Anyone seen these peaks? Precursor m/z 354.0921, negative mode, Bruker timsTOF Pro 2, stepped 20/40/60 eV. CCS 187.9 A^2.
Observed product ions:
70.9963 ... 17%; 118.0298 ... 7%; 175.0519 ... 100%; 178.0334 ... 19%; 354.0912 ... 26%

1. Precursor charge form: [M-H]-
2. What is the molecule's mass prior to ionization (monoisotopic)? 355.0991
3. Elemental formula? C18H17N3O3S
4. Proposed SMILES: c1ccc(C(=O)NC)c(NC(=O)c2sc(-c3ccc(C)o3)nc2C)c1
